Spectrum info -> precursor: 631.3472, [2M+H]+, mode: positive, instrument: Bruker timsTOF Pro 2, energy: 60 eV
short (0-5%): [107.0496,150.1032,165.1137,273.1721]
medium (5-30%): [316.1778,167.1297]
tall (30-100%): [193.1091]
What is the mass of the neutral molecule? 315.1695
What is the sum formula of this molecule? C16H21N5O2
For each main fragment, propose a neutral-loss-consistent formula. 316.1778 C16H22N5O2+; 193.1091 C9H13N4O+; 167.1297 C8H15N4+
2D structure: Cn1cnnc1C1CCN(C(=O)NCc2cccc(O)c2)CC1
